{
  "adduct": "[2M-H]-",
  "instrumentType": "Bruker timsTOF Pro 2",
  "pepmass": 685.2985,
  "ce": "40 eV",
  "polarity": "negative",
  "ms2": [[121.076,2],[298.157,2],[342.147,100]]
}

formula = C18H21N3O4
smiles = COCc1cccc(CN2C(=O)CC(C(=O)O)C2c2cnn(C)c2)c1
name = 1-{[3-(methoxymethyl)phenyl]methyl}-2-(1-methyl-1H-pyrazol-4-yl)-5-oxopyrrolidine-3-carboxylic acid
